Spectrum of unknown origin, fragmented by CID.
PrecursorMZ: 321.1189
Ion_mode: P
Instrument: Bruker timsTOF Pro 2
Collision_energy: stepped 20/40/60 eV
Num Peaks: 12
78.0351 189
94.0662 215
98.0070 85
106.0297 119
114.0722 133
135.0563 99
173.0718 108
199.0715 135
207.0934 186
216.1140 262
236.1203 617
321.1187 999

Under [M+H]+, neutral M equals 321.1189 - 1.0073 = 320.1116 Da.
Formula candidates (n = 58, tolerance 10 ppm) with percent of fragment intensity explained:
C13H22FN2O2PS -2.3 ppm, 95%
C15H17FN4OS +2.9 ppm, 100%
C13H19F2N2O3P +4.6 ppm, 95%
C17H15F3N2O -6.3 ppm, 96%
C12H21N2O6P -6.6 ppm, 85%
Fragment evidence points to C15H17FN4OS; deviation +2.9 ppm, 9 rings plus double bonds.
Product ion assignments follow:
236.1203 C12H15FN3O+, loss of C3H3NS
216.1140 C12H14N3O+, loss of C3H4FNS
207.0934 C11H12FN2O+, loss of C4H6N2S
199.0715 C9H12FN2S+, loss of C6H6N2O
173.0718 C10H9N2O+, loss of C5H9FN2S
135.0563 C7H7N2O+, loss of C8H11FN2S
114.0722 C6H9FN+, loss of C9H9N3OS
106.0297 C6H4NO+, loss of C9H14FN3S
Putative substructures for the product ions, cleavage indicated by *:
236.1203 *CN1CC(F)CC1CNC(=O)c1ccccn1
216.1140 *CN1CC(*)CC1CNC(=O)c1ccccn1
207.0934 *CC(F)CC(*)CNC(=O)c1ccccn1
199.0715 *CC1CC(F)CN1Cc1nccs1
The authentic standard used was N-{[(2S,4S)-4-fluoro-1-[(1,3-thiazol-2-yl)methyl]pyrrolidin-2-yl]methyl}pyridine-2-carboxamide, C15H17FN4OS, SMILES O=C(NCC1CC(F)CN1Cc1nccs1)c1ccccn1.
